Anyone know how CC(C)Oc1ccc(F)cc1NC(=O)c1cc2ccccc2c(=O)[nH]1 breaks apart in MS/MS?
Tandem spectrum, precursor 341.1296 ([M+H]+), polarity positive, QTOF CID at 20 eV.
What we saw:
big peaks (30-100%): 172.040; 299.083 [C16H12FN2O3+] | mid-size peaks (5-30%): 281.072 [C16H10FN2O2+]; 144.045 [C9H6NO+]; 341.130 [C19H18FN2O3+] | small peaks (0-5%): 279.077 [C16H11N2O3+]
